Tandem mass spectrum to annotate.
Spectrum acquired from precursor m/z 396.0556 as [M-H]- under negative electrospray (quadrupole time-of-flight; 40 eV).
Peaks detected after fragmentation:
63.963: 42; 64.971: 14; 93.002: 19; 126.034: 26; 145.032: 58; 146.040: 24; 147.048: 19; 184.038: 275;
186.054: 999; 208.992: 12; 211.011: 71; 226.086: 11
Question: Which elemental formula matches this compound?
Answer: C15H18F3NO4S2
Question: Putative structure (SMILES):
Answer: O=S1(=O)CCCC(CS(=O)(=O)N2CCc3c2cccc3C(F)(F)F)C1
Question: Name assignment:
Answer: 3-({[4-(trifluoromethyl)-2,3-dihydro-1H-indol-1-yl]sulfonyl}methyl)-1lambda6-thiane-1,1-dione
